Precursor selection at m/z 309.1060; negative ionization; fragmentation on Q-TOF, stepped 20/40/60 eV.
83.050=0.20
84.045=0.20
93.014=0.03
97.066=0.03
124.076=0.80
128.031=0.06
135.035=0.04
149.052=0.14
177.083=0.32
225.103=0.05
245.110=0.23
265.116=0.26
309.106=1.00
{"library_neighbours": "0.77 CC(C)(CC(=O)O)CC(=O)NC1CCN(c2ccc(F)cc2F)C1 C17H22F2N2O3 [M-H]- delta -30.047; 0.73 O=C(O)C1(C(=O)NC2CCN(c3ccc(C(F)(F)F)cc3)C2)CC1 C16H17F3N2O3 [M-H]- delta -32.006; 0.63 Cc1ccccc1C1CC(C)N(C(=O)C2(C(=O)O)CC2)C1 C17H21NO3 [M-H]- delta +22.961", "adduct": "[M-H]-", "formula": "C15H16F2N2O3", "fragments": "265.116 C14H15F2N2O-, 245.110 C14H14FN2O-, 177.083 C10H10FN2-, 149.052 C8H6FN2-, 128.031 C6H4F2N-, 124.076 C7H10NO-, 84.045 C4H6NO-, 83.050 C5H7O-", "neutral_losses": "CO2 (carbon dioxide) to 265.116", "smiles": "O=C(O)C1(C(=O)NC2CCN(c3c(F)cccc3F)C2)CC1", "name": "1-{[1-(2,6-difluorophenyl)pyrrolidin-3-yl]carbamoyl}cyclopropane-1-carboxylic acid"}
